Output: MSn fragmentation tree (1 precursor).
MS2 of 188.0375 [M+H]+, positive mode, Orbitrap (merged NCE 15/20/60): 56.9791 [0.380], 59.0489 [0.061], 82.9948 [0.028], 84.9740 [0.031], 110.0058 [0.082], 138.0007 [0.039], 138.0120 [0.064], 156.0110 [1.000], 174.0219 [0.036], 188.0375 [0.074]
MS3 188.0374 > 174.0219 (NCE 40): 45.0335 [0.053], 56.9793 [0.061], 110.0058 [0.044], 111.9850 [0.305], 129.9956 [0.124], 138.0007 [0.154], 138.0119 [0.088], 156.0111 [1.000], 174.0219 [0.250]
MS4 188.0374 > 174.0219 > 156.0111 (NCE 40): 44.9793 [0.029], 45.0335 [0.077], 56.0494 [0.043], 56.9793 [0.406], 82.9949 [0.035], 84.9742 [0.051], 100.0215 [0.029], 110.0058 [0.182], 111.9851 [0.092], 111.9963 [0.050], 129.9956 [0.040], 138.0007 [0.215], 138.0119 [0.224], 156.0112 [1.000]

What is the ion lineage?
C7H10NO3S+ -(CH2)-> C6H8NO3S+ -(H2O)-> C6H6NO2S+
formula	C7H9NO3S
smiles	COC(C)c1nc(C(=O)O)cs1
name	2-(1-methoxyethyl)-1,3-thiazole-4-carboxylic acid
